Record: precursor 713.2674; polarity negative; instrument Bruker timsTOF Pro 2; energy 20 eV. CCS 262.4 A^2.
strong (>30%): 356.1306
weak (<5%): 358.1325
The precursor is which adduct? [2M-H]-. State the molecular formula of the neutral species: C20H20FNO4. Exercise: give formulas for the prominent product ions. 356.1306 C20H19FNO4-.
